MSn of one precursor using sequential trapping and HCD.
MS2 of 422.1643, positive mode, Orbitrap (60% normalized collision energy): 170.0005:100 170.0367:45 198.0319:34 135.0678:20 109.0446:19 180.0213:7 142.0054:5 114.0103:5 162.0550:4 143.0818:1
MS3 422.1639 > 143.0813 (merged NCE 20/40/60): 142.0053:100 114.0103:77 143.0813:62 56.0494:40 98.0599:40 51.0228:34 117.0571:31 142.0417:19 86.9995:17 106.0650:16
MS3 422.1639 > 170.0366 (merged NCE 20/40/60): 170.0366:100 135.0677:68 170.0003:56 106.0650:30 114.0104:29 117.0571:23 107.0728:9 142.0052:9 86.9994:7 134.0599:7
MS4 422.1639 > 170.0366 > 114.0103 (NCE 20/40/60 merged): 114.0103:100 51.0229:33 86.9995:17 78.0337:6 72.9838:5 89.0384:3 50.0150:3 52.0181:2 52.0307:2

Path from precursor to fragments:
C21H26ClFN3O3+ -(C15H15ClFNO)-> C6H11N2O2+
C21H26ClFN3O3+ -(C13H17FN2O2)-> C8H9ClNO+ -(C3H4O)-> C5H5ClN+
1. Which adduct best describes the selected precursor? [M+H]+
2. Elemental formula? C21H25ClFN3O3
3. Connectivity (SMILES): CCOc1cc(N)c(Cl)cc1C(=O)NCC1CN(Cc2ccc(F)cc2)CCO1
4. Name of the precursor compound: Mosapride
